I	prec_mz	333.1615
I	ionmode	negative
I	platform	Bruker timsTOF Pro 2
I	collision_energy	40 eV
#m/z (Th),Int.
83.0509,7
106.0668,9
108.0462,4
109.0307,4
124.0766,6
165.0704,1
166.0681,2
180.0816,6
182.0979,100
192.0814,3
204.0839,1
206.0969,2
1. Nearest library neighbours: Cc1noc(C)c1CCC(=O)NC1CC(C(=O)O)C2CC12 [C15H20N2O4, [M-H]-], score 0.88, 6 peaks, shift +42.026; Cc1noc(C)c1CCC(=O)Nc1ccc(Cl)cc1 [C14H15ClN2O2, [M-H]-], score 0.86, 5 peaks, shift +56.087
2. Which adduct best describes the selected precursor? [M-H]-
3. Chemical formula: C21H22N2O2
4. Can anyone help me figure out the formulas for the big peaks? 182.0979 C13H12N-; 180.0816 C13H10N-; 124.0766 C7H10NO-; 108.0462 C6H6NO-; 106.0668 C7H8N-
5. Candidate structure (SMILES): Cc1noc(C)c1CCC(=O)Nc1ccccc1Cc1ccccc1
6. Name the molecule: N-(2-benzylphenyl)-3-(3,5-dimethyl-1,2-oxazol-4-yl)propanamide
